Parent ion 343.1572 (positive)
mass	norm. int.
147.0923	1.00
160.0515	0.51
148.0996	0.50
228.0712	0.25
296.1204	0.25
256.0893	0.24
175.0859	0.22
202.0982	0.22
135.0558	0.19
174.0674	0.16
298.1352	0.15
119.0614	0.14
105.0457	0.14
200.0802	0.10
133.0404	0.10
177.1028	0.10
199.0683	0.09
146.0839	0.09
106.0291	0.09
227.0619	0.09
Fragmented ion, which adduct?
[M+H]+
Which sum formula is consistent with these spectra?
C18H19FN4O2
Give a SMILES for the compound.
N(C(=O)c1ccc(N2CCCC2)nc1)C(C(N)=O)c1ccc(F)cc1
Which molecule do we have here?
2-(4-fluorophenyl)-2-{[6-(pyrrolidin-1-yl)pyridin-3-yl]formamido}acetamide
MS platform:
Bruker timsTOF Pro 2
Energy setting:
60 eV
Collision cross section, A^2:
189.9
